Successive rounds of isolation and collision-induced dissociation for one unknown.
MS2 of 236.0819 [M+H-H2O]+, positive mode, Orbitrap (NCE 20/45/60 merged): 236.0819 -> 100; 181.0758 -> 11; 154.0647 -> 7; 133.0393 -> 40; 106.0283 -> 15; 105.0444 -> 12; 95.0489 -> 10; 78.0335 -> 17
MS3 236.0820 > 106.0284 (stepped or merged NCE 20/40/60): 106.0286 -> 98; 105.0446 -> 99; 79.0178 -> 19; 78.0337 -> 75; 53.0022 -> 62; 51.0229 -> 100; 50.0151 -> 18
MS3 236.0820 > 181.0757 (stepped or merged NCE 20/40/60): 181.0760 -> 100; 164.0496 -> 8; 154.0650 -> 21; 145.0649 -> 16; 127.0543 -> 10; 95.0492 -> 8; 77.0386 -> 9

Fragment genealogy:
C14H10N3O+ -(C2HNO)-> C12H9N2+
Formula	C14H11N3O2
Smiles	O=C(O)c1c[nH]cc1-c1cnn(-c2ccccc2)c1
